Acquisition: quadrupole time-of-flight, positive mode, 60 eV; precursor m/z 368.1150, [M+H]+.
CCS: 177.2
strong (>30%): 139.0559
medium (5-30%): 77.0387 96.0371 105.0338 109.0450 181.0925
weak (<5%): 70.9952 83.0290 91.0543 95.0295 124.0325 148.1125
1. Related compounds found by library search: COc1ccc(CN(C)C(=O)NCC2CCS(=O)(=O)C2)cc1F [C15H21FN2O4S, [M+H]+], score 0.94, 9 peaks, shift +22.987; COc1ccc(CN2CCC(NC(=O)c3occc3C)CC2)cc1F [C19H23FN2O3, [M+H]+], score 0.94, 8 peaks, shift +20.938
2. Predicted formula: C18H22FNO2S2
3. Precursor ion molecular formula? C18H23FNO2S2+
4. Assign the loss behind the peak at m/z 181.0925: C8H8FO2S
5. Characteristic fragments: 109.0450 = fluorobenzyl, 91.0543 = benzyl/tropylium, 77.0387 = phenyl
6. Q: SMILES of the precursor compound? COc1ccc(CS(=O)Cc2csc(C3CCCCC3)n2)cc1F
7. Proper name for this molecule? 2-cyclohexyl-4-{[(3-fluoro-4-methoxyphenyl)methanesulfinyl]methyl}-1,3-thiazole
